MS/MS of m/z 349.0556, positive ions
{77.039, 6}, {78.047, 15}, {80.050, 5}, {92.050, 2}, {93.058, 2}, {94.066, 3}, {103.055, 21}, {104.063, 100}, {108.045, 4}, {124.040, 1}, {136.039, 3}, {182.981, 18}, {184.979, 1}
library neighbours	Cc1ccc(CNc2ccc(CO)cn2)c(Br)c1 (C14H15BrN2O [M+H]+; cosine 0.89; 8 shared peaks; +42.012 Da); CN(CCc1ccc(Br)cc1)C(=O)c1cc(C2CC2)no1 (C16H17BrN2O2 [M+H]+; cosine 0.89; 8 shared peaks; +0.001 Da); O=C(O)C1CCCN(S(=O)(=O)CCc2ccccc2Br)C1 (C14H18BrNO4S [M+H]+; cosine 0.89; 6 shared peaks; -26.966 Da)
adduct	[M+H]+
formula	C16H17BrN2O2
fragments	182.981 C8H8Br+; 108.045 C6H6NO+; 104.063 C8H8+; 103.055 C8H7+; 80.050 C5H6N+; 78.047 C6H6+; 77.039 C6H5+
diagnostic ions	77.039 = phenyl
smiles	CN(CCc1ccc(Br)cc1)Cc1ncccc1C(=O)O
instrument	Bruker timsTOF Pro 2
collision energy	60 eV
ccs	166.5
